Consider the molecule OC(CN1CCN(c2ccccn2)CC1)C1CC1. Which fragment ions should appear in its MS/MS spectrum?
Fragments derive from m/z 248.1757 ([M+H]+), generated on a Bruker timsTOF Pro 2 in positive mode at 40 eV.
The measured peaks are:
147.093	100	C9H11N2+
121.077	96	C7H9N2+
78.034	34	C5H4N+
132.069	19	C8H8N2+
119.061	14	C7H7N2+
94.066	6	C6H8N+
105.046	6	C6H5N2+
131.061	5	C8H7N2+
145.077	4	C9H9N2+
95.061	3	C5H7N2+
104.050	3	C7H6N+
110.097	3	C7H12N+
118.065	2	C8H8N+
130.066	2	C9H8N+
CCS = 159.0
